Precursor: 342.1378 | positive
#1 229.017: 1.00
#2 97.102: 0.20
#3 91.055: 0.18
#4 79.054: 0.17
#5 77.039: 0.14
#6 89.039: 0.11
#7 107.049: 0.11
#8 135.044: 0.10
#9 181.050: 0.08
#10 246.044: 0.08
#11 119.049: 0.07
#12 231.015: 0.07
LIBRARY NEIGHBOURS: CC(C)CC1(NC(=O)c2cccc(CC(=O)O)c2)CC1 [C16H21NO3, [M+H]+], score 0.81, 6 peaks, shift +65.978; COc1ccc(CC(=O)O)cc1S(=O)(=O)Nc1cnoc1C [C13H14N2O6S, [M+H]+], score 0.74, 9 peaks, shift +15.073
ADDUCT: [M+H]+
NEUTRAL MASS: 341.1297
FORMULA: C16H23NO5S
PRECURSOR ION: C16H24NO5S+
SMILES: COc1ccc(CC(=O)O)cc1S(=O)(=O)NCC1CCCC1C
INSTRUMENT: Bruker timsTOF Pro 2
COLLISION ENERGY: 20/40/60 eV combined
CCS: 180.1
